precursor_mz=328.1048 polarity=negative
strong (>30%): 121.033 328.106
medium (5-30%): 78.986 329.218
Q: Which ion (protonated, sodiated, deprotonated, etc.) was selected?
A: [M-H]-
Q: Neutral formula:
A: C15H23NO3S2
Q: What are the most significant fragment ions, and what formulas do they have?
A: 121.033 C4H9O2S-, 78.986 CH3O2S-
Q: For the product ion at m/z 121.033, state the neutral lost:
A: C11H13NOS
Q: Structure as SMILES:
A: CC(C)(C(=O)NCc1cc2c(s1)CCCCC2)S(C)(=O)=O
Q: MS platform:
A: Bruker timsTOF Pro 2
Q: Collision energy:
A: 20 eV
Q: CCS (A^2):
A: 184.4
